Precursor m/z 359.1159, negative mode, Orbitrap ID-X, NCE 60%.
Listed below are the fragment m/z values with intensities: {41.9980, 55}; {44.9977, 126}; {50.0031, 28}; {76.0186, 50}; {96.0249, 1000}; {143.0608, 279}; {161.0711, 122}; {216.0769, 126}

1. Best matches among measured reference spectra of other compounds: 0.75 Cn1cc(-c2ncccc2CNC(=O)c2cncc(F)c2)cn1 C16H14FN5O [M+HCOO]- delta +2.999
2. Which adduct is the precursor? [M+HCOO]-
3. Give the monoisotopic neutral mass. 314.1179
4. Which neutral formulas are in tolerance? C16H15FN4O2 (-0.7 ppm), C11H16ClFN8 (+2.1 ppm), C11H24ClN2O4P (+4.7 ppm); 25 CHNOPSFCl formulas within 5 ppm
5. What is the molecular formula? C16H15FN4O2
6. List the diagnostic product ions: 41.9980 = cyanate
7. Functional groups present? amide, lactam, pyridine, aryl fluoride
8. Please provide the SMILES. O=C(NCc1cncc(N2CCCC2=O)c1)c1cncc(F)c1
